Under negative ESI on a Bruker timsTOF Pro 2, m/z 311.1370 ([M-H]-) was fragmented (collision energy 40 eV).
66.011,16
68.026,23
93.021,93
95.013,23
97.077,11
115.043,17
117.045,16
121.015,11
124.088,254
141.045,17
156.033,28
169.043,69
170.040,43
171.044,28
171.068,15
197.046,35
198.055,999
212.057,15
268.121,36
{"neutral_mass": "312.1447", "formula": "C14H16N8O", "fragments": "124.088 C6H10N3-; 93.021 C3HN4-", "smiles": "CC(C)(C)n1cnc(C(=O)Nc2ccccc2-c2nn[nH]n2)n1", "name": "1-tert-butyl-N-[2-(2H-1,2,3,4-tetrazol-5-yl)phenyl]-1H-1,2,4-triazole-3-carboxamide"}
